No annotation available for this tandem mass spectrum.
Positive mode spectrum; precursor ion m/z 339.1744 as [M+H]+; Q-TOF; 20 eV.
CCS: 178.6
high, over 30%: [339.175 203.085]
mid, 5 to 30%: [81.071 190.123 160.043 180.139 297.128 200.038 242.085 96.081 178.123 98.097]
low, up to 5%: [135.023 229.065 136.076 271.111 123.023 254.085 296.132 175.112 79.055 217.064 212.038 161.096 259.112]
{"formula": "C17H26N2O3S", "smiles": "CC(C)c1ccc(OCCNS(=O)(=O)N2CC3CCC2C3)cc1"}
